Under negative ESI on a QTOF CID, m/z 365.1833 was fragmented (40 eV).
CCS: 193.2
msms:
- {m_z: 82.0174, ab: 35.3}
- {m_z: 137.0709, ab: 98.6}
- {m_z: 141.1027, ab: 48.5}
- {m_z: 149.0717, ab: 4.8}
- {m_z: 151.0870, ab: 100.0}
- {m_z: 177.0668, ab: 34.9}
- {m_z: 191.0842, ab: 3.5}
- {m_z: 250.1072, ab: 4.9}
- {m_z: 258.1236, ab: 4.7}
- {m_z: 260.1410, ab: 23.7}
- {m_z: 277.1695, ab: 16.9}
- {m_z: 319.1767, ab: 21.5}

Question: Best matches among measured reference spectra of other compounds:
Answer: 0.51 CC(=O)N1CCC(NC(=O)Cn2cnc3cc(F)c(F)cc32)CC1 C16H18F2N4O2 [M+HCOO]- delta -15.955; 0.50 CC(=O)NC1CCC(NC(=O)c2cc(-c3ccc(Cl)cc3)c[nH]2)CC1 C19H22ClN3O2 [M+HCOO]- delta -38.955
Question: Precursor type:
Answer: [M+HCOO]-
Question: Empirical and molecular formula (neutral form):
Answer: C16H24N4O3
Question: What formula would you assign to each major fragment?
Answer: 260.1410 C14H18N3O2-; 177.0668 C9H9N2O2-; 151.0870 C8H11N2O-; 141.1027 C7H13N2O-; 137.0709 C7H9N2O-
Question: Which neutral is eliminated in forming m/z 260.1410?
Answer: C3H7NO3
Question: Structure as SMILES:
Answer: CC(=O)NC1CCCN(C(=O)Cn2cnc(C(C)C)cc2=O)C1
Question: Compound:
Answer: N-(1-{2-[6-oxo-4-(propan-2-yl)-1,6-dihydropyrimidin-1-yl]acetyl}piperidin-3-yl)acetamide
